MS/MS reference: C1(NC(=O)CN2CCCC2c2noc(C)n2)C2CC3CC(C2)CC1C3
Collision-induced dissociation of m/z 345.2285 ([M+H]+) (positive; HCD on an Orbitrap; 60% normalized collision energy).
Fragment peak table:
| m/z | rel. int. | ion |
|---|---|---|
| 43.0177 | 3 | C2H3O+ |
| 67.0542 | 2 | C5H7+ |
| 70.0648 | 12 | C4H8N+ |
| 79.0538 | 9 | C6H7+ |
| 81.0695 | 2 | C6H9+ |
| 82.0648 | 21 | C5H8N+ |
| 93.0695 | 11 | C7H9+ |
| 107.0851 | 13 | C8H11+ |
| 135.1165 | 100 | C10H15+ |
| 166.0970 | 6 | C8H12N3O+ |
| 261.1958 | 9 | C16H25N2O+ |
